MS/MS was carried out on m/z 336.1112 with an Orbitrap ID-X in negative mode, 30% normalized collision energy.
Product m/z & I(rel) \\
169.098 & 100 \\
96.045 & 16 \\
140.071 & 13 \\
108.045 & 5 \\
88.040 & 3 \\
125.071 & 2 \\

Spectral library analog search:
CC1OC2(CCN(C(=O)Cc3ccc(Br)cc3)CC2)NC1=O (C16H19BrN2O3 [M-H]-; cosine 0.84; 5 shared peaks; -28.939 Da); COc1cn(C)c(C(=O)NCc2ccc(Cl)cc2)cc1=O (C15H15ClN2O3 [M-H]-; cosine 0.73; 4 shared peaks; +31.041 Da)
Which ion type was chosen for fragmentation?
[M-H]-
Chemical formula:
C16H20ClN3O3
Identify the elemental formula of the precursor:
C16H19ClN3O3-
Major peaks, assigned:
169.098 C8H13N2O2-, 140.071 C7H10NO2-, 108.045 C6H6NO-, 96.045 C5H6NO-
Notes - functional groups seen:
lactam, urea, benzene ring, piperidine, aryl chloride
Any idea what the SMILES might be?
O=C(NCc1ccccc1Cl)N1CCC2(CC1)NC(=O)C(C)O2
